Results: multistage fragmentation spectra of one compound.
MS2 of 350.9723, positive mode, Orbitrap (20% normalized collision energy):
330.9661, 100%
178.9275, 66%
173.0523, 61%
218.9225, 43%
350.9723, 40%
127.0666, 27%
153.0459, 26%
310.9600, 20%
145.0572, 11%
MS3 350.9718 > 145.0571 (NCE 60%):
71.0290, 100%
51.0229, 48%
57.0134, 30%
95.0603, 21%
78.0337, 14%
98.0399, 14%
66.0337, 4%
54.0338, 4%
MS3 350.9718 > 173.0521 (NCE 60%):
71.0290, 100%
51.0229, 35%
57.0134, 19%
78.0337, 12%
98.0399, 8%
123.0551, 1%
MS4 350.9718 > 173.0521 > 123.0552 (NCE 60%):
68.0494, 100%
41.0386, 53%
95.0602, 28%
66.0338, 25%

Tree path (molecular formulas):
C10H10BrF2N4OS+ -(C4H3BrN2OS)-> C6H7F2N2+
C10H10BrF2N4OS+ -(C3H3BrN2S)-> C7H7F2N2O+ -(CF2)-> C6H7N2O+
{"adduct": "[M+H]+", "formula": "C10H9BrF2N4OS", "smiles": "c1nc(NC(=O)Cn2nc(C(F)F)cc2C)sc1Br"}
